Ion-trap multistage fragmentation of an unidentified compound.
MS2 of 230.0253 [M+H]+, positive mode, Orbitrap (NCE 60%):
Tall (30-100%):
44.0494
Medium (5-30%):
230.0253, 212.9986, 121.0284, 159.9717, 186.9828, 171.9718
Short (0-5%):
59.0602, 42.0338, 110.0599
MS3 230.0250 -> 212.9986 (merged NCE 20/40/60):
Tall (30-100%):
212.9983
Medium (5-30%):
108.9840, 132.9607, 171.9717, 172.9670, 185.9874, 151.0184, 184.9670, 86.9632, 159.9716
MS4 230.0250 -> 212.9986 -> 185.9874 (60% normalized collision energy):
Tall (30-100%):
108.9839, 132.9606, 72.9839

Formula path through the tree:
C9H10Cl2N3+ -(H3N)-> C9H7Cl2N2+ -(CHN)-> C8H6Cl2N+
1. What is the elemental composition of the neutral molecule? C9H9Cl2N3
2. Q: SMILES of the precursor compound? Clc1cccc(Cl)c1NC1=NCCN1
3. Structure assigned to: clonidine
